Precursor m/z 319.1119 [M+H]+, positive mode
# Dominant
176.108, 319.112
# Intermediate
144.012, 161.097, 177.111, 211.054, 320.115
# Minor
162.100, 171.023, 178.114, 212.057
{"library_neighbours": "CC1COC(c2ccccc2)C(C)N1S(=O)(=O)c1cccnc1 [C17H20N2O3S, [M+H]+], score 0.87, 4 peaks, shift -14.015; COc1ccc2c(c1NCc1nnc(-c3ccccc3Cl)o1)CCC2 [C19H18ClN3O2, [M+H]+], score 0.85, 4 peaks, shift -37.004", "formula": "C16H18N2O3S", "smiles": "COc1ccccc1C1CCN(S(=O)(=O)c2cccnc2)C1", "instrument": "Bruker timsTOF Pro 2", "collision_energy": "20 eV", "ccs": "167.2"}
